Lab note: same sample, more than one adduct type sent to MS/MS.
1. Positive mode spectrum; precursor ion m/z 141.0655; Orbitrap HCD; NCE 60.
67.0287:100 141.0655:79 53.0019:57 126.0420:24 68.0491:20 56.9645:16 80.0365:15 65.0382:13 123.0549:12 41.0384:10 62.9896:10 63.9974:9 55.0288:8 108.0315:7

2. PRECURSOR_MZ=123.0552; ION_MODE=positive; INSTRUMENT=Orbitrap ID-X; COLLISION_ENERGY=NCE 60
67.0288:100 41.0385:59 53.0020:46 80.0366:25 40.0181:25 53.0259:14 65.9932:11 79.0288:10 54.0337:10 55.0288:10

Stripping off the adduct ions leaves 140.0582 from 141.0655 as [M+H]+, 140.0585 from 123.0552 as [M+H-H2O]+.
Give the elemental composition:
C6H8N2O2
Assigned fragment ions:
from the [M+H]+ precursor, 126.0420 C5H6N2O2+; 123.0549 C6H7N2O+; 108.0315 C5H4N2O+; 80.0365 C4H4N2+; 67.0287 C3H3N2+
What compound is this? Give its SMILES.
CCc1cc(C(=O)O)n[nH]1
